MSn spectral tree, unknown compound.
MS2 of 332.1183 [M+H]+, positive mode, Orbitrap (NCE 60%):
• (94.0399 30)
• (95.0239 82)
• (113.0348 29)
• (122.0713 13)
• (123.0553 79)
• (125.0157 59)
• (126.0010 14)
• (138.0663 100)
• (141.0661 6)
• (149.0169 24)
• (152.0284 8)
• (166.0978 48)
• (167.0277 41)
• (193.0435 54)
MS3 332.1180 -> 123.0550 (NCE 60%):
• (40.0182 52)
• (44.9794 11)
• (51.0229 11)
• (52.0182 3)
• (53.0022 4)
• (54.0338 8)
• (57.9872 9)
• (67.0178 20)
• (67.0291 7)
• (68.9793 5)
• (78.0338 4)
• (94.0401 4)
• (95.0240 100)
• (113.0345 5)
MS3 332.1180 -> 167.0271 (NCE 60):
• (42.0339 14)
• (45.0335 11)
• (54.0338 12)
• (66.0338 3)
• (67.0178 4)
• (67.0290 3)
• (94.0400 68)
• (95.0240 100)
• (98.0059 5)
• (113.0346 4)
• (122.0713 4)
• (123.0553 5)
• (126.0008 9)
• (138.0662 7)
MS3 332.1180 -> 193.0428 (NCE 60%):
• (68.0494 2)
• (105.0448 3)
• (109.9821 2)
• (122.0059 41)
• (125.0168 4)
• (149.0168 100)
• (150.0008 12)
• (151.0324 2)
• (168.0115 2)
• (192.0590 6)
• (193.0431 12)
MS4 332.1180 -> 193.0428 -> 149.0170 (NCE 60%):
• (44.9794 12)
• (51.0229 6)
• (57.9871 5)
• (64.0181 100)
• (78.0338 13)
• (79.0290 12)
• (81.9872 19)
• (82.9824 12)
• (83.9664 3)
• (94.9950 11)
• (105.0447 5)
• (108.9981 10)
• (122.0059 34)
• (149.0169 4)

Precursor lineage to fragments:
C15H18N5O2S+ -(C9H11N3OS)-> C6H7N2O+
C15H18N5O2S+ -(C8H11N3O)-> C7H7N2OS+
C15H18N5O2S+ -(C6H9N3O)-> C9H9N2OS+ -(C2H4O)-> C7H5N2S+
Which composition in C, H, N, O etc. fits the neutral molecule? C15H17N5O2S
Structural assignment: CCn1nccc1C(=O)NCCn1c(C)nc2sccc2c1=O
